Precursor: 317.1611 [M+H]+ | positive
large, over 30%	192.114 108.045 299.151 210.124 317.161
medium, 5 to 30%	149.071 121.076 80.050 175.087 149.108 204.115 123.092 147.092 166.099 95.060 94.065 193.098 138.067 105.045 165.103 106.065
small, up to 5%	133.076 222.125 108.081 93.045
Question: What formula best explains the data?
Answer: C16H20N4O3
Question: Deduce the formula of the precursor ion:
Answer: C16H21N4O3+
Question: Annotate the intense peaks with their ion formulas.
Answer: 299.151 C16H19N4O2+, 210.124 C10H16N3O2+, 192.114 C10H14N3O+, 149.071 C8H9N2O+, 108.045 C6H6NO+
Question: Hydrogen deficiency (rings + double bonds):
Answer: 9
Question: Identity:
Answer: rac-(5R,7S)-N-[(6-hydroxypyridin-3-yl)methyl]-2,5,7-trimethyl-2H,4H,5H,7H-pyrano[3,4-c]pyrazole-3-carboxamide
Question: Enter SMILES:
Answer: CC1Cc2c(nn(C)c2C(=O)NCc2ccc(O)nc2)C(C)O1
Question: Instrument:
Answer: Bruker timsTOF Pro 2
Question: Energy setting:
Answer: stepped 20/40/60 eV
Question: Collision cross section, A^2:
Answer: 180.4
